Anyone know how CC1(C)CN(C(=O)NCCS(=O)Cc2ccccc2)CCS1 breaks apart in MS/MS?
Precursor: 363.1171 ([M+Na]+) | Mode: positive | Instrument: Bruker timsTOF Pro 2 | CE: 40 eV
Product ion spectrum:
274.064/4
274.056/2 "C12H15N2NaS2+"
272.063/100 "C9H17N2NaO2S2+"
210.080/36 "C8H15N2NaOS+"
177.100/32 "C8H14N2NaO+"
164.092/20 "C7H13N2NaO+"
154.017/4 "C4H7N2NaOS+"
150.077/14 "C6H11N2NaO+"
136.061/33 "C5H9N2NaO+"
123.053/5 "C4H8N2NaO+"
109.037/24 "C3H6N2NaO+"
